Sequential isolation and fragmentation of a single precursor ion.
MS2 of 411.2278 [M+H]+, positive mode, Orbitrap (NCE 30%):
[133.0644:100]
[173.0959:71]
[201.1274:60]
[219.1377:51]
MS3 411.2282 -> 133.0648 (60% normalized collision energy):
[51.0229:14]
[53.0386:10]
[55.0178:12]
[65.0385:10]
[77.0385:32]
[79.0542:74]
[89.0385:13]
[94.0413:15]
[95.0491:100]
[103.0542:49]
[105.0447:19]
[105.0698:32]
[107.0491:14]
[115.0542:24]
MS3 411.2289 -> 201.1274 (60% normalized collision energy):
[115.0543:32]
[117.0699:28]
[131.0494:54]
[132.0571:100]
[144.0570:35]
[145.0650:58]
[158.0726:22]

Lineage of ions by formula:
C24H31N2O4+ -(C15H22N2O3)-> C9H9O+
C24H31N2O4+ -(C10H14N2O3)-> C14H17O+
FORMULA	C24H30N2O4
SMILES	CCOc1ccc(C2(CNC(=O)NC3CCc4c(O)cccc43)CCOCC2)cc1
